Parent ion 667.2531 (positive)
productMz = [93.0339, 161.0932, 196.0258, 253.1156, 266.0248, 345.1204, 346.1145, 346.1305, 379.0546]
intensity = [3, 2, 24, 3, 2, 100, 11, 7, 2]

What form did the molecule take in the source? [2M+Na]+. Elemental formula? C19H18N2O3. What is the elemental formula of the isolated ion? C38H36N4NaO6+. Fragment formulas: 345.1204 C19H18N2NaO3+. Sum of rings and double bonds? 12. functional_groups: amide; benzene ring; pyridine; furan. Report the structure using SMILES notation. CCOc1ccc(C2CC2NC(=O)c2nccc3occc23)cc1. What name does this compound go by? N-[(1R,2S)-2-(4-ethoxyphenyl)cyclopropyl]furo[3,2-c]pyridine-4-carboxamide. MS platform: Bruker timsTOF Pro 2. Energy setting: 60 eV. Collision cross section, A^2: 249.2.
